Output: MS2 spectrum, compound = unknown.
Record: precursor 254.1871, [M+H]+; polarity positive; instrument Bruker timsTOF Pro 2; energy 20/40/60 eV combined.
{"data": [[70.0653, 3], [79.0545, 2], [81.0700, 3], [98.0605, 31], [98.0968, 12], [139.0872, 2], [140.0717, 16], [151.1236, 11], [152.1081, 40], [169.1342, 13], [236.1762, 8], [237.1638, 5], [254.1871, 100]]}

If [M+H]+ is correct, the neutral compound is 254.1871 - 1.0073 = 253.1798 Da.
With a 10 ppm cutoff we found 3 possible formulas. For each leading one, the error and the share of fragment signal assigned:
C10H24FN3O3 -1.4 ppm, 9%
C13H23N3O2 +3.1 ppm, 97%
C8H24ClN7 +6.5 ppm, 11%
Evidence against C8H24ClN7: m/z 152.1081 is matched only by C9H14NO+ from C13H23N3O2.
Fragments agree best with C13H23N3O2, which has 4 rings plus double bonds and a +3.1 ppm error.
Can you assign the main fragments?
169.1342 C9H17N2O+, loss of C4H7NO
152.1081 C9H14NO+, loss of C4H10N2O
140.0717 C7H10NO2+, loss of C6H14N2
98.0968 C6H12N+, loss of C7H12N2O2
98.0605 C5H8NO+, loss of C8H16N2O
Assigned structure NCC1CCCCN1C(=O)CCN1CCCC1=O; molecular formula C13H23N3O2.
